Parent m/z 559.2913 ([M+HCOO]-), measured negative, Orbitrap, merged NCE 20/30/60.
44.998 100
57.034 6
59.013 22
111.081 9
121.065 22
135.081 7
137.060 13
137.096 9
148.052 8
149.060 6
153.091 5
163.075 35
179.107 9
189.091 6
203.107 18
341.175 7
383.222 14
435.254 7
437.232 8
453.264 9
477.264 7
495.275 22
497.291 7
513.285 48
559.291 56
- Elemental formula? C30H42O7
- What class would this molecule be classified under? Lipids and lipid-like molecules / Steroids and steroid derivatives
- Which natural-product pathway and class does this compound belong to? Terpenoids; Triterpenoids; Cucurbitane triterpenoids
- Canonical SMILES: CC(C)(O)C=CC(=O)C(C)(O)C1C(O)CC2(C)C3CC=C4C(C=C(O)C(=O)C4(C)C)C3(C)C(=O)CC12C
- Title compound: Cucurbitacin I
- What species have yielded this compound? Ecballium elaterium, Bryonia dioica, Bryonia alba, Cucurbita maxima, among others
